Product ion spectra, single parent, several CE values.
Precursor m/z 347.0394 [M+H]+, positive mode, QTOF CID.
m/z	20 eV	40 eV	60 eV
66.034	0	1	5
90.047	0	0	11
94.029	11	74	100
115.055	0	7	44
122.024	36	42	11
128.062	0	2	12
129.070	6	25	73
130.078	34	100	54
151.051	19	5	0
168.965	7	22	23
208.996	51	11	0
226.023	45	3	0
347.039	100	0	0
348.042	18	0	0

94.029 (C5H4NO+) becomes the base peak at high energy, while 347.039 (C16H16BrN2O2+) holds that role at low energy.
Q: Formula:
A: C16H15BrN2O2
Q: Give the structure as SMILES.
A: O=C(c1ncccc1O)N1CC(Cc2ccc(Br)cc2)C1
